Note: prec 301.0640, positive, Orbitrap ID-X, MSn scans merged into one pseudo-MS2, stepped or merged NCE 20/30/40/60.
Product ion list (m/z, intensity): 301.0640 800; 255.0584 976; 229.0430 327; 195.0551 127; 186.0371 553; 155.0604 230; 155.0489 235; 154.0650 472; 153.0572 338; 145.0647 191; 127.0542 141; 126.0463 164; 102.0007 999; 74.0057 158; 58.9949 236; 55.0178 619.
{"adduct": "[M+H]+", "formula": "C15H12N2O3S", "smiles": "O=C(O)CCSc1nnc(-c2ccc3ccccc3c2)o1"}
